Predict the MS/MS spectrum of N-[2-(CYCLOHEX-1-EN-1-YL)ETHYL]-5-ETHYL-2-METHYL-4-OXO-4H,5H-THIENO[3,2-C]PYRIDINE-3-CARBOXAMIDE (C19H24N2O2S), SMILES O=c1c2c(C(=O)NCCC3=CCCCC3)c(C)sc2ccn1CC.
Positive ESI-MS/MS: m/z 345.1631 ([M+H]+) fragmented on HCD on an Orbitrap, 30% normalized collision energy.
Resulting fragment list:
moderate (5–30 %): 249.0694 / 109.1011 / 237.0694 / 219.0589 / 345.1632 / 67.0541 / 327.1528. intense (> 30 %): 238.0533 / 220.0428.
